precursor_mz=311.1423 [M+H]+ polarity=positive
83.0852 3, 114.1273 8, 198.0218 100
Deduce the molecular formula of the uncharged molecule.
C15H22N2O3S
Please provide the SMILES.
C1(N(C)C(=O)C(C)S(=O)(=O)c2ccccn2)CCCCC1
Instrument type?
Orbitrap ID-X
Which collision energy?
NCE 30
